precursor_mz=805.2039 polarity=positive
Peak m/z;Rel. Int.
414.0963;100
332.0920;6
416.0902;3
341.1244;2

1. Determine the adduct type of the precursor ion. [2M+Na]+
2. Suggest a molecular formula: C17H20F3NO4S
3. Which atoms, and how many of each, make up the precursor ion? C34H40F6N2NaO8S2+
4. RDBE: 7
5. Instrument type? Bruker timsTOF Pro 2
6. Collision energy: 60 eV
7. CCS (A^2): 257.7
